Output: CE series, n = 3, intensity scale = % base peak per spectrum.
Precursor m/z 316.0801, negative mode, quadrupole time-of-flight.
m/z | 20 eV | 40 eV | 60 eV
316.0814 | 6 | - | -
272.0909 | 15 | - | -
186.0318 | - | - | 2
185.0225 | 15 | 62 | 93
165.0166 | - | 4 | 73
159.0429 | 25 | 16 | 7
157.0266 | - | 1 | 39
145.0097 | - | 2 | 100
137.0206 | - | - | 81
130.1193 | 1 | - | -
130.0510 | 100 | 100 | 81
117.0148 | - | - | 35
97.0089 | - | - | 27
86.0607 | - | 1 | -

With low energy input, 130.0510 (C5H8NO3-) is the prominent product ion; with high energy input, 145.0097 (C9H2FO-) is.
{"adduct": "[M-H]-", "fragments": "272.0909 C13H13F3NO2-, 185.0225 C9H4F3O-, 159.0429 C8H6F3-, 157.0266 C8H4F3-, 145.0097 C9H2FO-, 137.0206 C8H3F2-, 130.0510 C5H8NO3-, 117.0148 C8H2F-", "formula": "C14H14F3NO4", "smiles": "O=C(O)C1COCCN1C(=O)Cc1ccc(C(F)(F)F)cc1"}
